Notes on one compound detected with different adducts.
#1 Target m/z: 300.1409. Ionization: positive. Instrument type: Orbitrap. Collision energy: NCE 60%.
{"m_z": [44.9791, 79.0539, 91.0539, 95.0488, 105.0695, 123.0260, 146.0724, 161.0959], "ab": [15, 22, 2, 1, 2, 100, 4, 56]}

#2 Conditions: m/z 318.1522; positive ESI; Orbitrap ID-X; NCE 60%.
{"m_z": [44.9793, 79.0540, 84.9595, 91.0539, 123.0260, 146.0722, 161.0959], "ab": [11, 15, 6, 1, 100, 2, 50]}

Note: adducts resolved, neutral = 317.1442 from 300.1409 as [M+H-H2O]+; 317.1449 from 318.1522 as [M+H]+.
1. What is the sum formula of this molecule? C18H23NO2S
2. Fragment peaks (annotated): from the [M+H]+ precursor, 161.0959 C11H13O+; 123.0260 C7H7S+; 79.0540 C6H7+
3. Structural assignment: CC(C)(C)c1ccc(C(=O)NCCC(O)c2cccs2)cc1
